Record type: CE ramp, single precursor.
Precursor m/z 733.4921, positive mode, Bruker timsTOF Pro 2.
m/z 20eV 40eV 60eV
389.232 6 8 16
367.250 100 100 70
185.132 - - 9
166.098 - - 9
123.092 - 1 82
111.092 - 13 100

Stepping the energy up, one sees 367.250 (C22H31N4O+) lose its lead to 111.092 (C6H11N2+).
How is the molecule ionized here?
[2M+H]+
So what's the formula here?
C22H30N4O
Top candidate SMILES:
Cc1nn(C)c(C)c1CNC(=O)NC1CC2CCC(C)(C)c3cccc1c32
